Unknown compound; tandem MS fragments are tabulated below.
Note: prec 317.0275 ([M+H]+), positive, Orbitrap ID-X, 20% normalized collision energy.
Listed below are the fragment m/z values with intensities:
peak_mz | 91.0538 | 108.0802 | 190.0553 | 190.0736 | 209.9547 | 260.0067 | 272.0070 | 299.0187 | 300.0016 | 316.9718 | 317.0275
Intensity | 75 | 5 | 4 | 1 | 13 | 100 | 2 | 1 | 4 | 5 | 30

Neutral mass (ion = [M+H]+): 317.0275 - 1.0073 = 316.0202 Da.
Elemental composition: C15H13BrN2O, -2.9 ppm, RDBE 10.
Consistent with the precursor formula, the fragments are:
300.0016 C15H11BrNO+, loss of ammonia (H3N)
260.0067 C13H11BrN+, loss of C2H3NO
209.9547 C8H5BrNO+, loss of C7H9N
108.0802 C7H10N+, loss of C8H4BrNO
91.0538 C7H7+, loss of C8H7BrN2O; benzyl/tropylium
So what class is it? Organic acids and derivatives > Carboxylic acids and derivatives > Amino acids, peptides, and analogues
Formula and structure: C15H13BrN2O; O=C1CNC(c2ccccc2)c2cc(Br)ccc2N1
Positional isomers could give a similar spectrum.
